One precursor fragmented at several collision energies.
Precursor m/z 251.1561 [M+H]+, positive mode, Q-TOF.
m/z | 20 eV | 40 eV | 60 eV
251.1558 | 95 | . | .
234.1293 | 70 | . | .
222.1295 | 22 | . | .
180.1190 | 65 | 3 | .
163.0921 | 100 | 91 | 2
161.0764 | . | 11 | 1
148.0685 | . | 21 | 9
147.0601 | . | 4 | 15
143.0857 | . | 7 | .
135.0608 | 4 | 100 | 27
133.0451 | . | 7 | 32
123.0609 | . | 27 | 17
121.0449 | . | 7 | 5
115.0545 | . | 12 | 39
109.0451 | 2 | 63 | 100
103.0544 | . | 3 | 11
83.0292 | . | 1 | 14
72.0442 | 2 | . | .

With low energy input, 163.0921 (C11H12F+) is the prominent product ion; with high energy input, 109.0451 (C7H6F+) is.
{"fragments": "234.1293 C14H17FNO+, 222.1295 C13H17FNO+, 180.1190 C11H15FN+, 163.0921 C11H12F+, 161.0764 C11H10F+, 148.0685 C10H9F+, 147.0601 C10H8F+, 135.0608 C9H8F+", "formula": "C14H19FN2O", "smiles": "CC1CC(c2ccccc2F)N(C(=O)CCN)C1"}
